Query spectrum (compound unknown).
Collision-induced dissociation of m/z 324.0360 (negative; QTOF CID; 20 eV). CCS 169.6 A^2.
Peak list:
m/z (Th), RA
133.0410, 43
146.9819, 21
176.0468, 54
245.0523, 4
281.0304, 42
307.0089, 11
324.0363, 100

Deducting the [M-H]- adduct from the precursor gives 324.0360 + 1.0073 = 325.0433 Da.
Accurate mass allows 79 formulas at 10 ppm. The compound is C14H10ClF2N3O2 (+1.0 ppm, 10 rings plus double bonds).
Peak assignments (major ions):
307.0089 C14H6ClF2N2O2-, loss of ammonia (H3N)
281.0304 C13H8ClF2N2O-, loss of isocyanic acid (CHNO)
176.0468 C8H6N3O2-, loss of C6H3ClF2
146.9819 C6H2ClF2-, loss of C8H7N3O2
133.0410 C7H5N2O-, loss of C7H4ClF2NO
Here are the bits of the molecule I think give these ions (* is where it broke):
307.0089 *C(=O)Nc1cccc(NC(=O)c2cc(F)c(F)cc2Cl)c1
281.0304 *Nc1cccc(NC(=O)c2cc(F)c(F)cc2Cl)c1
176.0468 *C(=O)Nc1cccc(NC(N)=O)c1
146.9819 *c1cc(F)c(F)cc1Cl
Note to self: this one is NC(=O)Nc1cccc(NC(=O)c2cc(F)c(F)cc2Cl)c1, C14H10ClF2N3O2.
